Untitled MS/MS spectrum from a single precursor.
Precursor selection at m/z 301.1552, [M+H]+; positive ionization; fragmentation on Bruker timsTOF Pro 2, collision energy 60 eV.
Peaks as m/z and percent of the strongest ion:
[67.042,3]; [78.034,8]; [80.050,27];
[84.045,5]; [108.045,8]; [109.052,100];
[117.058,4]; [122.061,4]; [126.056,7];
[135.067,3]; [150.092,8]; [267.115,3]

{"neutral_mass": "300.1474", "precursor_ion": "C17H21N2O3+", "fragments": "150.092 C9H12NO+; 109.052 C6H7NO+; 108.045 C6H6NO+; 80.050 C5H6N+; 78.034 C5H4N+", "formula": "C17H20N2O3", "rdbe": "9", "groups": "amide, phenol, benzene ring, pyridine", "name": "N-[4-hydroxy-2-methyl-5-(propan-2-yl)phenyl]-1-methyl-2-oxo-1,2-dihydropyridine-4-carboxamide", "smiles": "c1c(C)c(NC(=O)c2ccn(C)c(=O)c2)cc(C(C)C)c1O"}
